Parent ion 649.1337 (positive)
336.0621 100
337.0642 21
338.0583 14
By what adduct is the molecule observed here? [2M+Na]+
Formula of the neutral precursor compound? C13H16FN3OS2
Precursor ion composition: C26H32F2N6NaO2S4+
Propose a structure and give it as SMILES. CC(c1ccccc1F)S(=O)Cc1nsc(N(C)C)n1
Instrument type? Bruker timsTOF Pro 2
Which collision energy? 20 eV
CCS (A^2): 250.5
